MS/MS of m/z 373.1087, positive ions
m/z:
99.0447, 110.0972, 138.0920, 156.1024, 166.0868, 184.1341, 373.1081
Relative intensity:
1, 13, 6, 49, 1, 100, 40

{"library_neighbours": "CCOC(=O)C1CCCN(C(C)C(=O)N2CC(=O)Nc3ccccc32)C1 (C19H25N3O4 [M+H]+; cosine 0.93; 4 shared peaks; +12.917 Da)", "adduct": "[M+H]+", "formula": "C17H22Cl2N2O3", "fragments": "184.1341 C10H18NO2+; 156.1024 C8H14NO2+; 138.0920 C8H12NO+; 110.0972 C7H12N+", "rdbe": "7", "groups": "ester; amide; tertiary amine; benzene ring; piperidine; aryl chloride", "name": "ethyl 1-{1-[(2,5-dichlorophenyl)carbamoyl]ethyl}piperidine-3-carboxylate", "smiles": "CCOC(=O)C1CCCN(C(C)C(=O)Nc2cc(Cl)ccc2Cl)C1", "instrument": "Bruker timsTOF Pro 2", "collision_energy": "stepped 20/40/60 eV", "ccs": "190.6"}
